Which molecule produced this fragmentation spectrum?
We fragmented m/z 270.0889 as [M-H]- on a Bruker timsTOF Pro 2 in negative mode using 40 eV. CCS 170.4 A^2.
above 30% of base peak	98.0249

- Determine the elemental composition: C14H13N3O3
- What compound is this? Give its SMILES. N#Cc1cccc(NC(=O)CCN2C(=O)CCC2=O)c1
